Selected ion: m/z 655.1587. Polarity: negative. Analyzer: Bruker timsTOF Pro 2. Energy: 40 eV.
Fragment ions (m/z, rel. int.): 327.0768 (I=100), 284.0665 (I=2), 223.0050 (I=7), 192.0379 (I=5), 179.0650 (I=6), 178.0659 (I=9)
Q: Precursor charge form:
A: [2M-H]-
Q: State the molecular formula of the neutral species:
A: C12H16N4O5S
Q: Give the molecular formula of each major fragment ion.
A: 327.0768 C12H15N4O5S-
Q: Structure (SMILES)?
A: CCC(CO)NS(=O)(=O)c1cnc2c(c1)c(=O)[nH]c(=O)n2C
